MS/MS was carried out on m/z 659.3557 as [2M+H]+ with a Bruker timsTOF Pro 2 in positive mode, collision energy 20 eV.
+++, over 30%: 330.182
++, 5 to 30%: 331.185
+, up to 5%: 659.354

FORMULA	C18H23N3O3
FRAGMENTS	330.182 C18H24N3O3+
